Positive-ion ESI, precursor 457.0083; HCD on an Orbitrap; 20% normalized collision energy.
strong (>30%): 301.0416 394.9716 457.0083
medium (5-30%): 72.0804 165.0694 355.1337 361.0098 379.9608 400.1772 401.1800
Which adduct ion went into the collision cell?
[M+H]+
Theoretical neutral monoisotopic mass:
456.0000
MolecularFormula:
C17H15BrClFN4O3
Fragmentation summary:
394.9716 C15H10BrClFN4O+, 379.9608 C15H9BrClFN3O+, 361.0098 C15H11BrFN4O+
Likely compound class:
Organoheterocyclic compounds / Benzimidazoles
Detected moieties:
amide; alcohol; aniline nitrogen; benzene ring; imidazole; aryl fluoride; aryl chloride
Best-matching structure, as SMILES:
c1(C(=O)NOCCO)cc2c(ncn2C)c(F)c1Nc1ccc(Br)cc1Cl
Compound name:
Selumetinib
